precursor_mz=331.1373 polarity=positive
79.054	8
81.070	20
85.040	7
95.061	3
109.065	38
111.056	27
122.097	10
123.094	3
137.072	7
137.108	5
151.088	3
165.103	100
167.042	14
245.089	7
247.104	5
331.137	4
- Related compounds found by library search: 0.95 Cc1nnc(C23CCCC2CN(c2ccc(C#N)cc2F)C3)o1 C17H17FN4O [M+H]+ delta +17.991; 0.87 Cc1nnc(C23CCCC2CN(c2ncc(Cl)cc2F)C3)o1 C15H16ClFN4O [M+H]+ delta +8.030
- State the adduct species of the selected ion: [M+H]+
- Which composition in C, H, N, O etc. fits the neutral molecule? C17H16F2N4O
- Formula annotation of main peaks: 245.089 C14H11F2N2+; 167.042 C8H5F2N2+; 165.103 C9H13N2O+; 137.072 C7H9N2O+; 111.056 C5H7N2O+; 85.040 C3H5N2O+; 81.070 C6H9+; 79.054 C6H7+
- Structure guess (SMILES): Cc1nnc(C23CCCC2CN(c2c(F)cc(C#N)cc2F)C3)o1
- Which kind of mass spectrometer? Bruker timsTOF Pro 2
- Which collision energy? 40 eV
- Collision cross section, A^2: 174.7
